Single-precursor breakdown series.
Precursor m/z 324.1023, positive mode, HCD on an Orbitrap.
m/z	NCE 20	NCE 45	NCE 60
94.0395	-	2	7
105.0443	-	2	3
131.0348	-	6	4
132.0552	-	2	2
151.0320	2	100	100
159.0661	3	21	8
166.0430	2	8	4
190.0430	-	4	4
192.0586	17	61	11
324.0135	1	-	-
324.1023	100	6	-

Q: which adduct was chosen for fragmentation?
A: [M+H]+
Q: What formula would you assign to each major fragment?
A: 192.0586 C9H10N3S+; 159.0661 C8H7N4+
Q: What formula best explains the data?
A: C15H13N7S
Q: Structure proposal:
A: CN(c1ncnc2ccsc12)C1CN(c2nccnc2C#N)C1
